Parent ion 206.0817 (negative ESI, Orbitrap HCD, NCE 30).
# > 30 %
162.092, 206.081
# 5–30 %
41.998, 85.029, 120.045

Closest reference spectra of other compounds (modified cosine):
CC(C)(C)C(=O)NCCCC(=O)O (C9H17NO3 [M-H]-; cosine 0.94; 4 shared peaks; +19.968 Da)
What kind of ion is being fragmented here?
[M-H]-
Candidate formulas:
C6H14ClN5O (+1.4 ppm), C9H15F2NS (-1.7 ppm), C5H14N5O2P (+2.2 ppm), C11H13NO3 (-2.7 ppm)
Write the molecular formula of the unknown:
C11H13NO3
Which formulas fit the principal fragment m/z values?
162.092 C10H12NO-, 120.045 C7H6NO-, 85.029 C4H5O2-, 41.998 CNO-
List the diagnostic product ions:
41.998 = cyanate
Structure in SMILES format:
CC(C)(NC(=O)c1ccccc1)C(=O)O
Which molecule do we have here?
N-benzoyl-2-methylalanine
